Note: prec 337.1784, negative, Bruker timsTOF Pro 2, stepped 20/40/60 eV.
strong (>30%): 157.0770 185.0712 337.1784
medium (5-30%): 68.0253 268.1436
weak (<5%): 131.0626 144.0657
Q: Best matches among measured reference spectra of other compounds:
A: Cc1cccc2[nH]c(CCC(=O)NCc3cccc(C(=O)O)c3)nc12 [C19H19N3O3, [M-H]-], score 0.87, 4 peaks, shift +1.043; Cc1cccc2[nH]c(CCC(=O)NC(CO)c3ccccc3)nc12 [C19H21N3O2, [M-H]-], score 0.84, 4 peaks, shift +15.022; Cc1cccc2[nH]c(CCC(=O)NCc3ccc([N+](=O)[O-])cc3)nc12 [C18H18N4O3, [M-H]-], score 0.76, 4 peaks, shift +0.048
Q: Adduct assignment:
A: [M-H]-
Q: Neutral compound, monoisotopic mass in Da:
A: 338.1855
Q: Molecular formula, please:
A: C18H22N6O
Q: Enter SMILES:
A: Cc1cccc2[nH]c(CCC(=O)N3CCCC3Cn3cncn3)nc12
